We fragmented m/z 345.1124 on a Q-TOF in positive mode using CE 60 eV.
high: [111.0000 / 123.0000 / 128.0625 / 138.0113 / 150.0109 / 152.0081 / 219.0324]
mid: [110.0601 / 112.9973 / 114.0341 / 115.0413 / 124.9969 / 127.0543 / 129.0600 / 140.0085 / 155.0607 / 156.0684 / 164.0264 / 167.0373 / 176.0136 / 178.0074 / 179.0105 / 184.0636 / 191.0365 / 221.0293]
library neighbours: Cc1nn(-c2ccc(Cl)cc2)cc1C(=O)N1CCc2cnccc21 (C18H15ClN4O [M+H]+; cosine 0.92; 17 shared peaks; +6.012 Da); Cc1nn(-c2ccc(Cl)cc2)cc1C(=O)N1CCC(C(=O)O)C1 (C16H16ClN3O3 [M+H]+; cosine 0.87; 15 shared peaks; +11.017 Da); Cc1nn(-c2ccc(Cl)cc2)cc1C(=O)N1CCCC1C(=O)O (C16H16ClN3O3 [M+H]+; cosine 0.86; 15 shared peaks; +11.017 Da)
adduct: [M+H]+
formula: C17H17ClN4O2
fragments: 219.0324 C11H8ClN2O+; 191.0365 C10H8ClN2+; 156.0684 C10H8N2+; 155.0607 C10H7N2+; 111.0000 C6H4Cl+
smiles: Cc1nn(-c2ccc(Cl)cc2)cc1C(=O)NCc1nc(C)c(C)o1
